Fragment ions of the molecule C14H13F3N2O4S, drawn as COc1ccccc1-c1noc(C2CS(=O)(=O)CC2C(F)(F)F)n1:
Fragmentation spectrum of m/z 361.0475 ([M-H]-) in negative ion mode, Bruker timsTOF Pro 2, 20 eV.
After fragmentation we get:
# Ion m/z	I
124.021	13.1
144.027	96.4
164.030	4.3
253.062	4.0
264.068	4.4
293.074	100.0
297.082	13.6
Ion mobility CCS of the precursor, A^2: 173.9
